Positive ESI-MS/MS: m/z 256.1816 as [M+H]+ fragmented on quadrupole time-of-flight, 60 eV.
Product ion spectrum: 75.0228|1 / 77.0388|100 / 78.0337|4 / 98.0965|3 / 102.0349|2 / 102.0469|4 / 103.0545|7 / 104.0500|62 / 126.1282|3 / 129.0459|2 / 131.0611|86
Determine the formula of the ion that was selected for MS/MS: C16H22N3+
Name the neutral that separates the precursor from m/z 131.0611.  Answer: C8H15N
Which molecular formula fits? C16H21N3
Structural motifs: tertiary amine, benzene ring, piperidine, pyrazole
Identified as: 3-({7-azaspiro[3.5]nonan-7-yl}methyl)-1H-indazole
Inferred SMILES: c1ccc2c(CN3CCC4(CCC4)CC3)n[nH]c2c1
